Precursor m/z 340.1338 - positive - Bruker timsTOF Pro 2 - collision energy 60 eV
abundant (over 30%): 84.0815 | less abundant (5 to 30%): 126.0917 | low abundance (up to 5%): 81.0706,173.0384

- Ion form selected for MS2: [M+H]+
- Exact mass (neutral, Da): 339.1253
- Formulas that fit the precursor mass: C15H19ClFN5O (+0.9 ppm), C15H21N3O4S (+3.7 ppm), C15H22ClN5S (-5.7 ppm), C15H24ClF2NOS (+8.9 ppm), C14H24F2NO2PS (+9.4 ppm); 57 CHNOPSFCl formulas within 10 ppm
- Molecular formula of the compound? C15H21N3O4S
- For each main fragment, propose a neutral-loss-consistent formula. 126.0917 C7H12NO+; 84.0815 C5H10N+
- Give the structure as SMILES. COC(=O)c1sc(NC(=O)CC2CCCCN2C(C)=O)nc1C
